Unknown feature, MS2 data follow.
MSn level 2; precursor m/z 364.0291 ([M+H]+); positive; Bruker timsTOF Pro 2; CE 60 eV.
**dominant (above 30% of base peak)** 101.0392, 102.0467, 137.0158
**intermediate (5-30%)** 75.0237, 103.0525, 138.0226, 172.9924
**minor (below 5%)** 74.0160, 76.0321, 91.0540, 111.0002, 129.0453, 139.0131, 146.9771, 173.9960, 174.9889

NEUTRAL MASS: 363.0211
PRECURSOR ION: C13H16Cl2N3O3S+
FRAGMENTS: 172.9924 C8H7Cl2+; 137.0158 C8H6Cl+; 102.0467 C8H6+; 101.0392 C8H5+; 75.0237 C6H3+
FORMULA: C13H15Cl2N3O3S
RDBE: 7
GROUPS: aniline nitrogen, sulfonamide, benzene ring, aryl chloride
SMILES: Cc1onc(N)c1S(=O)(=O)N(C)C(C)c1ccc(Cl)cc1Cl
